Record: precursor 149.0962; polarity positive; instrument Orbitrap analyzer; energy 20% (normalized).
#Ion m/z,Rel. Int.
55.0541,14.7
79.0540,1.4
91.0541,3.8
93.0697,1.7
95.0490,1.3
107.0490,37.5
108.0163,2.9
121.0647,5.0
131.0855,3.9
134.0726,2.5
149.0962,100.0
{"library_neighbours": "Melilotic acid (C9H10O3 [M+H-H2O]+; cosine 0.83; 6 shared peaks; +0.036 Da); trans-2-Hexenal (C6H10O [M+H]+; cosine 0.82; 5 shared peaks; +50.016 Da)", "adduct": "[M+H]+", "neutral_mass": "148.0888", "candidate_formulas": "C10H12O (+0.7 ppm)", "formula": "C10H12O", "fragments": "131.0855 C10H11+, 121.0647 C8H9O+, 107.0490 C7H7O+, 91.0541 C7H7+", "name": "Nezukone", "smiles": "CC(C)c1cccc(=O)cc1", "reported_from": "Etlingera elatior, Alpinia zerumbet"}
